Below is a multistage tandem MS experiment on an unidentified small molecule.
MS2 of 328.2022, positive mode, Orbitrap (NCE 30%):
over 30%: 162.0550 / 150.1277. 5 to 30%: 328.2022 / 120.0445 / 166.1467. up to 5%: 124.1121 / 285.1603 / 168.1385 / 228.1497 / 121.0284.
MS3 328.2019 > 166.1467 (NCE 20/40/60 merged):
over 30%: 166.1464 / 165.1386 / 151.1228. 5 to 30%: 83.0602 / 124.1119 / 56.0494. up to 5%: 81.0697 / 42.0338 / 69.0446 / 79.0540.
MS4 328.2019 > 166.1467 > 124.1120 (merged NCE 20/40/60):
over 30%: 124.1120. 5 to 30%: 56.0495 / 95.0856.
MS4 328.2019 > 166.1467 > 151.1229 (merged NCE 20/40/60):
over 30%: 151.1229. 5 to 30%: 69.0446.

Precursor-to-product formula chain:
C19H26N3O2+ -(C9H8NO2)-> C10H18N2+ -(C2H4N)-> C8H14N+
C19H26N3O2+ -(C9H8NO2)-> C10H18N2+ -(CH3)-> C9H15N2+
Precursor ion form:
[M+H]+
What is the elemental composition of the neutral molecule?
C19H25N3O2
Deduced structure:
CC(=O)Nc1ccc(C(=O)N2CC(N3CC4CCCC4C3)C2)cc1
